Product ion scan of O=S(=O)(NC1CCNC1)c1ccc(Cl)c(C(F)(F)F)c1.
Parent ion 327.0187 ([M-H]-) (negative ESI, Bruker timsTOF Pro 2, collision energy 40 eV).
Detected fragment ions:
327.018/30(C11H11ClF3N2O2S-)  263.057/19  261.041/22
257.960/19  242.951/12(C7H3ClF3O2S-)  227.079/8
223.951/6(C7H3ClF2O2S-)  220.015/24  194.982/16
193.999/100  178.988/46(C7H3ClF3-)
CCS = 165.0
